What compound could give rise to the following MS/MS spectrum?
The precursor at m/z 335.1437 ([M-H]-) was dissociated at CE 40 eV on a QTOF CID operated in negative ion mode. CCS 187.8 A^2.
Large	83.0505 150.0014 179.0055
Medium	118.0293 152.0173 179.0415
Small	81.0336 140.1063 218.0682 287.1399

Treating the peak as [M-H]- leaves a neutral of 335.1437 + 1.0073 = 336.1510 Da.
10 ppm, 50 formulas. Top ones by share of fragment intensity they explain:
C17H24N2O3S +0.6 ppm, 100%
C11H25N6O2PS +3.7 ppm, 98%
C10H21FN8O2S +5.2 ppm, 98%
C15H23F3N2OS +7.9 ppm, 80%
Equal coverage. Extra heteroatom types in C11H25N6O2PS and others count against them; C17H24N2O3S stands (+0.6 ppm, RDBE 7).
Fragment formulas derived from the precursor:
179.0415 C9H9NOS-, loss of C8H14NO2
179.0055 C8H5NO2S-, loss of C9H18NO
152.0173 C7H6NOS-, loss of C10H17NO2
150.0014 C7H4NOS-, loss of C10H19NO2
140.1063 C8H14NO-, loss of C9H9NO2S
83.0505 C5H7O-, loss of C12H16N2O2S
Everything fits c1cc(S(C)=O)ccc1CNC(=O)N1CCOC2(CCCC2)C1, a C17H24N2O3S molecule.
